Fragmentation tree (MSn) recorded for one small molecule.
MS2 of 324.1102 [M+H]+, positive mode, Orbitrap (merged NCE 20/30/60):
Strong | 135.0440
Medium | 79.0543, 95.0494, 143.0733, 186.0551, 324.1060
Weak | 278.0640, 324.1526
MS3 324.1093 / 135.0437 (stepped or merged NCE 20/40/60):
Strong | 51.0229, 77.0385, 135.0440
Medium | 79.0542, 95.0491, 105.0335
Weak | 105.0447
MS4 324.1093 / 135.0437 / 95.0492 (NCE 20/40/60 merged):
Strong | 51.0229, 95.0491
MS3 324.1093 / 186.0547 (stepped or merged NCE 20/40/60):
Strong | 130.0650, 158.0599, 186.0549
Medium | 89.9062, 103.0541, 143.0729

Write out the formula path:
C16H14N5O3+, minus C8H7N5O gives C8H7O2+, minus C2O gives C6H7O+
formula: C16H13N5O3
smiles: O=C(NCc1ccc2c(c1)OCO2)c1ccc(-n2cccn2)nn1
